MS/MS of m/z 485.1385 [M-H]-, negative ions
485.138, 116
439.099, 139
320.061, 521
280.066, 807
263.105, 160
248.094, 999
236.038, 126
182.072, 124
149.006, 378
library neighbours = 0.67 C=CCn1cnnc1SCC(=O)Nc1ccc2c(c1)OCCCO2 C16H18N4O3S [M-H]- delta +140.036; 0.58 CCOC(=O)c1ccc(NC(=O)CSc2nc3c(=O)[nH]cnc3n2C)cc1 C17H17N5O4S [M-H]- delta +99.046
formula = C25H22N6O3S
fragments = 439.099 C23H15N6O2S-, 320.061 C16H10N5OS-, 280.066 C14H10N5S-, 248.094 C14H10N5-, 236.038 C11H10NO3S-, 149.006 C8H5OS-
rdbe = 18
smiles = CCOC(=O)c1ccccc1NC(=O)CSc1nnc2c3cc(-c4ccc(C)cc4)nn3ccn12
instrument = Orbitrap ID-X
collision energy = merged NCE 20/30/60
